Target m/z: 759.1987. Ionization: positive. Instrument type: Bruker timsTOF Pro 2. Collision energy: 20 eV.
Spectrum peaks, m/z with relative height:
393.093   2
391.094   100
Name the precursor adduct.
[2M+Na]+
Proposed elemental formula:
C16H20N2O6S
